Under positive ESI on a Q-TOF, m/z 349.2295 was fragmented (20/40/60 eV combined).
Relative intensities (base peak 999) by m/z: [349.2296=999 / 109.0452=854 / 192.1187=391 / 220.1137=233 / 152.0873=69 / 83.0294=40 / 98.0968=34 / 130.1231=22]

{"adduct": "[M+H]+", "formula": "C20H29FN2O2", "smiles": "c1cc(F)cc(CN2CCCC(C(=O)N3CCCC(OC)CC3)C2)c1"}
